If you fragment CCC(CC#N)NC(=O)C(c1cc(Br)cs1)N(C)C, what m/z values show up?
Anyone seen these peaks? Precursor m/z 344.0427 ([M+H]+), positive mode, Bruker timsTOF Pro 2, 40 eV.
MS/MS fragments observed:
mz;Abundance [%]
162.922;15
174.922;26
186.922;16
189.932;79
201.910;14
213.932;12
217.964;7
229.964;50
270.990;100
Collision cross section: 169.6
